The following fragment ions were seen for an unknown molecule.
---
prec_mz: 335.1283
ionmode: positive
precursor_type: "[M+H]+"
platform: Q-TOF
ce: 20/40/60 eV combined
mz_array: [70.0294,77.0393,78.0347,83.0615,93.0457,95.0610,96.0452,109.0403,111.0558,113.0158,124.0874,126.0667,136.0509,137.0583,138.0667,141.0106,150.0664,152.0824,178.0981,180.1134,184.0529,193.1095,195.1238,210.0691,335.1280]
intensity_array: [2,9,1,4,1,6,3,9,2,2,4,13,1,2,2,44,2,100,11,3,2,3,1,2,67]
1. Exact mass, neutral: 334.1197
2. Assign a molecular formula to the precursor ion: C16H20ClN4O2+
3. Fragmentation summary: 178.0981 C9H12N3O+, 152.0824 C7H10N3O+, 141.0106 C7H6ClO+, 126.0667 C5H8N3O+, 109.0403 C5H5N2O+
4. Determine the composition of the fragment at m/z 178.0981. C9H12N3O+
5. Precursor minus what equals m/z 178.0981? C7H8ClNO
6. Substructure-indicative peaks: 77.0393 = phenyl
7. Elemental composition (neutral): C16H19ClN4O2
8. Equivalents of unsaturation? 9
9. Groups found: phenol; methoxy; tertiary amine; aniline nitrogen; benzene ring; piperazine; pyrimidine
10. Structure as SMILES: COc1ccnc(N2CCN(Cc3cc(O)cc(Cl)c3)CC2)n1
